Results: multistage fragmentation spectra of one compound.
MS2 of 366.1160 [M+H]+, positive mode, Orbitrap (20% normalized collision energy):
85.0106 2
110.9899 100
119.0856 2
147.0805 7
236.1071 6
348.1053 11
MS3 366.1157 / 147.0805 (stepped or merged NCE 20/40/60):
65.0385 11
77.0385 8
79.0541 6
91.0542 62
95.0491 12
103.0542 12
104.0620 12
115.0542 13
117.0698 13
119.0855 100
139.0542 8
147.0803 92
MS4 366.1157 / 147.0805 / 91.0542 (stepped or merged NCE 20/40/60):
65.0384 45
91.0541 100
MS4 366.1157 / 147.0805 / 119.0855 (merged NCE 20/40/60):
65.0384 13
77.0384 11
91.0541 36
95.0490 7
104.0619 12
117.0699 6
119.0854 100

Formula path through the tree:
C21H20NO3S+, minus C11H9NO2S gives C10H11O+, minus C3H4O gives C7H7+
C21H20NO3S+, minus C11H9NO2S gives C10H11O+, minus CO gives C9H11+
1. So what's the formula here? C21H19NO3S
2. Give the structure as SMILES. Cc1ccc(C(=O)COc2cccc(NC(=O)c3cccs3)c2)cc1C
